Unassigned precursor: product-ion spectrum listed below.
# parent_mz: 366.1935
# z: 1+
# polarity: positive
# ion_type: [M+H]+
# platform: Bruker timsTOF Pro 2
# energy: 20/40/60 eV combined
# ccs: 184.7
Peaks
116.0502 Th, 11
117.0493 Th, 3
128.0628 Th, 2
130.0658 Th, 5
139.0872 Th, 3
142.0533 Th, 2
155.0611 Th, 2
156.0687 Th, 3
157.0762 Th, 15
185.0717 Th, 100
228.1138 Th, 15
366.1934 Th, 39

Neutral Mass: 365.1852
Formula: C20H23N5O2
Smiles: Cc1n[nH]c(C)c1C1COCCN1C(=O)c1ccc(-n2nccc2C)cc1
